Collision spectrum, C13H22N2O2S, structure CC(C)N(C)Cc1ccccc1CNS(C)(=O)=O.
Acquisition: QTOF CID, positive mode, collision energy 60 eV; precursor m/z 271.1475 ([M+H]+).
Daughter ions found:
tall (> 30 %):
118.066
medium (5–30 %):
91.055, 117.058
Ion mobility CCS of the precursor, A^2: 155.5
